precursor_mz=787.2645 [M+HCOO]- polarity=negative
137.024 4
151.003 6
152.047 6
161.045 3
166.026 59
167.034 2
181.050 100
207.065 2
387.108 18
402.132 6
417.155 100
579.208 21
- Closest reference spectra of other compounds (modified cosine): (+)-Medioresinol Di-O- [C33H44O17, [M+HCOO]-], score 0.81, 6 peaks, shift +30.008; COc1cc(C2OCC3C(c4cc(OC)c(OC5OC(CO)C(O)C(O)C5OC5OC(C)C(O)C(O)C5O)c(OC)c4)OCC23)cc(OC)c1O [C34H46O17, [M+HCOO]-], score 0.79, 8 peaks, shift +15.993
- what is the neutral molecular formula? C34H46O18
- Chemical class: Lignan glycosides
- Pathway/superclass/class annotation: Shikimates and Phenylpropanoids; Lignans; Furofuranoid lignans
- Identify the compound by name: Liriodendrin
- SMILES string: C1(O)C(Oc2c(OC)cc(C3OCC4C(c5cc(OC)c(OC6OC(CO)C(O)C(O)C6O)c(OC)c5)OCC34)cc2OC)OC(CO)C(O)C1O
- Has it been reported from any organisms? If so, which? Eleutherococcus senticosus, Viscum album, Kalopanax septemlobus, Sargentodoxa cuneata, among others
- Which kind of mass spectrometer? Orbitrap ID-X
- CE: merged NCE 15/20/60
